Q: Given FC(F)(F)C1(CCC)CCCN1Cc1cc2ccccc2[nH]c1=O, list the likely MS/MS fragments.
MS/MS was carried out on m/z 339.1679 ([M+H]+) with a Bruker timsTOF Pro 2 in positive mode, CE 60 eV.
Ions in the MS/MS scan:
mass = [77.0388, 103.0545, 115.0546, 128.0500, 130.0657, 132.0451, 156.0450, 158.0605]
i = [0.06, 0.20, 0.12, 0.10, 1.00, 0.03, 0.03, 0.27]
label = ["C6H5+", "", "", "C9H6N+", "", "", "C10H6NO+", "C10H8NO+"]
CCS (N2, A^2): 172.0
